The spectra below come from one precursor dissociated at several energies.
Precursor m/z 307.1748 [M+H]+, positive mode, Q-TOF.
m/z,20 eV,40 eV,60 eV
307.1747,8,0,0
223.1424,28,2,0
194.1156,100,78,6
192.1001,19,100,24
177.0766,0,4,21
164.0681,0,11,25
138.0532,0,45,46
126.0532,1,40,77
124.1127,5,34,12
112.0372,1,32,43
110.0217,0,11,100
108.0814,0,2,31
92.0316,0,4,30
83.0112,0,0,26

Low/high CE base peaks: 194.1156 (C9H15F3N+) / 110.0217 (C3H3F3N+).
Peak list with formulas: 223.1424 C10H18F3N2+, 194.1156 C9H15F3N+, 192.1001 C9H13F3N+, 164.0681 C7H9F3N+, 138.0532 C5H7F3N+, 126.0532 C4H7F3N+, 124.1127 C8H14N+, 112.0372 C3H5F3N+
Which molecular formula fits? C13H21F3N4O
Structure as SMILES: Cc1noc(CNC(C)C2CCN(CC(F)(F)F)CC2)n1
